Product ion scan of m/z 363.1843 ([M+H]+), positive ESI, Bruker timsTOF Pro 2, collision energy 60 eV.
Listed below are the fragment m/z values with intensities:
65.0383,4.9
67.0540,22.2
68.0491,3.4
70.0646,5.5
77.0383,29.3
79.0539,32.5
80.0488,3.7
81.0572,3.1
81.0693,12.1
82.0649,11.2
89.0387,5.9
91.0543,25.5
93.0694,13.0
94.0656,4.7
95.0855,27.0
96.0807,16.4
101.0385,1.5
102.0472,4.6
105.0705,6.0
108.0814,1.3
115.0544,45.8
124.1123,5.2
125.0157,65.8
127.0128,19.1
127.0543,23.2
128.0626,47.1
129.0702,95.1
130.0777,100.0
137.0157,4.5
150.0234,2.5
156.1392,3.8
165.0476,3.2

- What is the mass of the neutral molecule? 362.1761
- Assign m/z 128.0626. C10H8+
- Diagnostic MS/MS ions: 125.0157 = chlorobenzyl; 91.0543 = benzyl/tropylium; 77.0383 = phenyl
- what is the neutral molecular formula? C20H27ClN2O2
- Propose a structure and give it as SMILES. COCC1(C2CCC2)CN(C(=O)NC2CC(c3cccc(Cl)c3)C2)C1
- So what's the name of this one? 3-cyclobutyl-3-(methoxymethyl)-N-[(1r,3r)-3-(3-chlorophenyl)cyclobutyl]azetidine-1-carboxamide
